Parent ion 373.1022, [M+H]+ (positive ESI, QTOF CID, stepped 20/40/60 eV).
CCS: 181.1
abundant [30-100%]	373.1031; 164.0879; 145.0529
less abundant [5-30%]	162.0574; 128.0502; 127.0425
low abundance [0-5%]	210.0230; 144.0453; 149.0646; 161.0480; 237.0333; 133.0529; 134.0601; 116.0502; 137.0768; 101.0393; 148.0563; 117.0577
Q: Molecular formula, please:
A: C19H17FN2O3S
Q: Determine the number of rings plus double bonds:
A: 12
Q: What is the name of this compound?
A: 6-[(6-fluoro-8-methyl-1,2,3,4-tetrahydroisoquinolin-2-yl)sulfonyl]-1,2-dihydroquinolin-2-one
Q: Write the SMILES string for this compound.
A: c1(F)cc(C)c2c(c1)CCN(S(=O)(=O)c1ccc3[nH]c(=O)ccc3c1)C2
